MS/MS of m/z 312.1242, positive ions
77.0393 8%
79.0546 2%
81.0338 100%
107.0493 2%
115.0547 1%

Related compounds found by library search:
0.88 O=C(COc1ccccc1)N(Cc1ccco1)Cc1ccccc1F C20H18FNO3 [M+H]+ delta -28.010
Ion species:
[M+H]+
Formulas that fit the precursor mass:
C19H13N5 (-0.6 ppm), C18H17NO4 (+3.7 ppm), C12H26NO2PS2 (+8.6 ppm); 39 CHNOPSFCl formulas within 10 ppm
Which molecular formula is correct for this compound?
C18H17NO4
What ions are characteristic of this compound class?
77.0393 = phenyl
Inferred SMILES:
O=C(COc1ccccc1)N(Cc1ccco1)Cc1ccco1
So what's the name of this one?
N,N-bis[(furan-2-yl)methyl]-2-phenoxyacetamide
MS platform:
Bruker timsTOF Pro 2
Energy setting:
60 eV
